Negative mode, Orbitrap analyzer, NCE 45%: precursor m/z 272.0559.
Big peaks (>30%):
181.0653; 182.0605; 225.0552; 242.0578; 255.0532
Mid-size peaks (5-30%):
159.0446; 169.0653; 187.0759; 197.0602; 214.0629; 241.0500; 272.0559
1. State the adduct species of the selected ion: [M-H]-
2. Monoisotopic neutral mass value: 273.0637
3. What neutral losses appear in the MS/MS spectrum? NO (nitric oxide) to 242.0578
4. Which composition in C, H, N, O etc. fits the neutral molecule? C14H11NO5
5. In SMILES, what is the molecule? c1(C(=O)c2ccc(C)cc2)cc(O)c(O)c([N+](=O)[O-])c1
6. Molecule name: Tolcapone
